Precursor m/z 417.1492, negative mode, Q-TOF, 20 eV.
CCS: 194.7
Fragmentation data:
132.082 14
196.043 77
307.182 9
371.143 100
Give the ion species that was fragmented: [M+HCOO]-. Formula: C20H24N2O3S. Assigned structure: Cc1cccc(C(C)NC(=O)N2CCS(=O)(=O)c3ccccc3C2)c1C.
